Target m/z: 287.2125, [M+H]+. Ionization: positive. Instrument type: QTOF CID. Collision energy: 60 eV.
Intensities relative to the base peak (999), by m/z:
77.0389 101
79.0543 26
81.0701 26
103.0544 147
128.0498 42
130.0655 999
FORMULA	C18H26N2O
RDBE	7
SMILES	C1CCC(O)CC1NC(C)CCc1c[nH]c2ccccc12
